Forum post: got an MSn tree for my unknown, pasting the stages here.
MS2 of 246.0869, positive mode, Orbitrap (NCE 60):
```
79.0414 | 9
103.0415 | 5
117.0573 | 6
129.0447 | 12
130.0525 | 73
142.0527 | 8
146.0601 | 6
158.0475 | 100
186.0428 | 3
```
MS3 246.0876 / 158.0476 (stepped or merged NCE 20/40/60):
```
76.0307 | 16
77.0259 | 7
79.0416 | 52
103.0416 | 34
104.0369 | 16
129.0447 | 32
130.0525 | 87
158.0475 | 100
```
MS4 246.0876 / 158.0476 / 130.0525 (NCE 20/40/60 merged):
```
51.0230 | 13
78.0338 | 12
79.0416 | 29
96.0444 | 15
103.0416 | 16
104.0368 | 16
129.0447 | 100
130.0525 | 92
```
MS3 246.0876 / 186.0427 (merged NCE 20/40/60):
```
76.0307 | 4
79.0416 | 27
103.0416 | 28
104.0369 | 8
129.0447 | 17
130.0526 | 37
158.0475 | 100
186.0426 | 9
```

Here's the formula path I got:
C12H12N3O3+, minus C3H6NO2 gives C9H6N2O+, minus CO gives C8H6N2+
C12H12N3O3+, minus C2H6NO gives C10H6N2O2+
1. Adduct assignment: [M+H]+
2. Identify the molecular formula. C12H11N3O3
3. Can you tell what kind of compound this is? Bipyridines and oligopyridines
4. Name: Dipyrimicin B
5. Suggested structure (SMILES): COc1cc(C(N)=O)nc(-c2ccccn2)c1O
